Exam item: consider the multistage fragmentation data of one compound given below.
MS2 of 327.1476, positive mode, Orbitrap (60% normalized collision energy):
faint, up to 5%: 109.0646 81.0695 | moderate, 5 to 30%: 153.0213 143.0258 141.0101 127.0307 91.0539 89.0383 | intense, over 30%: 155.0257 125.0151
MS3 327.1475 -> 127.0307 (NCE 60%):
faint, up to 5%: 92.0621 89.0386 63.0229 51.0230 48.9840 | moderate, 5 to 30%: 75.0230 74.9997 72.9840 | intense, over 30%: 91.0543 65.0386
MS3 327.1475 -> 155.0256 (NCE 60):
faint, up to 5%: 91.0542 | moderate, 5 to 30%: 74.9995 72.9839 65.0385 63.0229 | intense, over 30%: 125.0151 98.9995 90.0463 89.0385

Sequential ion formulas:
C16H24ClN2O3+ -(C9H16N2O3)-> C7H8Cl+
C16H24ClN2O3+ -(C8H16N2O2)-> C8H8ClO+
1. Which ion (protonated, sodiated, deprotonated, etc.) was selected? [M+H]+
2. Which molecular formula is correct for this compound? C16H23ClN2O3
3. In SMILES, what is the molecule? COc1ccc(Cl)cc1CN(C)C(=O)NC1CCCOCC1
